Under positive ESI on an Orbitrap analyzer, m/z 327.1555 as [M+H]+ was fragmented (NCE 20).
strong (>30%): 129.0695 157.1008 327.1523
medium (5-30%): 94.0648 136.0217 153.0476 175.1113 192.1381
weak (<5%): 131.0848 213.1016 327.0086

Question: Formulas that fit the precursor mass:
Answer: C12H23FN2O7 (-2.2 ppm), C16H18N6O2 (-2.8 ppm), C18H27ClOS (+3.4 ppm), C18H21F3O2 (-3.5 ppm), C14H17F3N6 (+4.7 ppm); 25 CHNOPSFCl formulas within 5 ppm
Question: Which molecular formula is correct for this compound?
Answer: C16H18N6O2
Question: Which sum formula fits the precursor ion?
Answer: C16H19N6O2+
Question: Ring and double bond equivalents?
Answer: 11
Question: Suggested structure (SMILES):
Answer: COc1cnc(OC2CCN(c3ccc4nccn4n3)CC2)nc1
